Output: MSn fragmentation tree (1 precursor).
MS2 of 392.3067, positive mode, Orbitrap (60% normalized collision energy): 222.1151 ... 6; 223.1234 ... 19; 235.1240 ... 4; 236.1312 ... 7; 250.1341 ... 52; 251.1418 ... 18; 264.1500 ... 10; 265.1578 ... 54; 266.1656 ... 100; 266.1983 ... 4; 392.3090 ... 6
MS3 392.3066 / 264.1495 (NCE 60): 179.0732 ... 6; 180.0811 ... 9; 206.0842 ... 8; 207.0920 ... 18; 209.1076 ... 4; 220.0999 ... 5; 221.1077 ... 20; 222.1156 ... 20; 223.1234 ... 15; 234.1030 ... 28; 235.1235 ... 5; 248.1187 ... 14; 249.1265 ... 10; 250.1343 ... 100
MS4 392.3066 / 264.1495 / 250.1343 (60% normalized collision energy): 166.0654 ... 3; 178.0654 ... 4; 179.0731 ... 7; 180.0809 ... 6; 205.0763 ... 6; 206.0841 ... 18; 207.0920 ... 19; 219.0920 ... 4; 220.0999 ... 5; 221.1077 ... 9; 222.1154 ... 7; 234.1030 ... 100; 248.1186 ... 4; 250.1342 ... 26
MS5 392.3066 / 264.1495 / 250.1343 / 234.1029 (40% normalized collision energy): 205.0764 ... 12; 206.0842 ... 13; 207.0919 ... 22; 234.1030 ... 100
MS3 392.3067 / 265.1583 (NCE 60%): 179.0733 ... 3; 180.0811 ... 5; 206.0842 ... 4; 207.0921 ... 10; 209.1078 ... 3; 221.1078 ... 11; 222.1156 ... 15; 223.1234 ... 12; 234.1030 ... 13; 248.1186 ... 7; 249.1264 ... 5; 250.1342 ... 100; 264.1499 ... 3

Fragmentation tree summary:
C26H38N3+, minus C9H20 gives C17H18N3+, minus CH2 gives C16H16N3+, minus CH4 gives C15H12N3+
C26H38N3+, minus C9H19 gives C17H19N3+
1. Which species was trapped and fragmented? [M]+
2. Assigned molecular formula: C26H38N3+
3. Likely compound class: Quinolines and derivatives / Benzoquinolines
4. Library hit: 3,6-Bis(dimethylamino)-10-nonylacridinium
5. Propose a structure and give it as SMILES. CCCCCCCCC[n+]1c2cc(N(C)C)ccc2cc2ccc(N(C)C)cc21
